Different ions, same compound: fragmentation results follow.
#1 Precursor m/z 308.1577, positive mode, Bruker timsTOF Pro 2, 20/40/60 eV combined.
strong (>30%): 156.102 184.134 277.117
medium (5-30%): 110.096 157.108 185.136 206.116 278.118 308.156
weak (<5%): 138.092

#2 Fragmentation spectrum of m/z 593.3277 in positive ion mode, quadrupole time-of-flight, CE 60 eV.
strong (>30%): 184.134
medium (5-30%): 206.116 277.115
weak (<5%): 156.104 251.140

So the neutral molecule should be 285.1685 from 308.1577 as [M+Na]+; 285.1692 from 593.3277 as [2M+Na]+.
FORMULA	C13H23N3O4
FRAGMENTS	from the [2M+Na]+ precursor, 277.115 C12H18N2NaO4+, 206.116 C10H17NNaO2+, 184.134 C10H18NO2+
SMILES	CCOC(=O)C1CCCN(C(C)C(=O)NC(=O)NC)C1
